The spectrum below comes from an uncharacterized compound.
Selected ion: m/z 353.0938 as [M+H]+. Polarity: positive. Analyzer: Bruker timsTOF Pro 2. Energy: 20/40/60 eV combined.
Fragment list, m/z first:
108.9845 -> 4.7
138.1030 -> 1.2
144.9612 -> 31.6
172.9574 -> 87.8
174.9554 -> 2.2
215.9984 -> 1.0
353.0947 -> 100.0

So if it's [M+H]+, the molecule itself is 353.0938 - 1.0073 = 352.0865 Da.
Of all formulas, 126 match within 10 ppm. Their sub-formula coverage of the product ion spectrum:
C13H21ClN2O5S +1.6 ppm, 100%
C12H21N2O6PS +2.1 ppm, 100%
C16H18Cl2N4O +2.1 ppm, 98%
C11H20N4O5S2 -2.8 ppm, 98%
Product-ion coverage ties C16H18Cl2N4O with C13H21ClN2O5S; formula assigned as C16H18Cl2N4O (+2.1 ppm, RDBE 9).
Peak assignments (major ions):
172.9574 C7H3Cl2O+, loss of C9H16N4
144.9612 C6H3Cl2+, loss of C10H16N4O
108.9845 C6H2Cl+, loss of C10H17ClN4O
Fragment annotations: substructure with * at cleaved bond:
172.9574 *C(=O)c1ccc(Cl)c(Cl)c1
144.9612 *c1ccc(Cl)c(Cl)c1
We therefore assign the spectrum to C1CN(C(=O)c2ccc(Cl)c(Cl)c2)Cc2nnc(CC(C)C)n21, a compound of formula C16H18Cl2N4O.
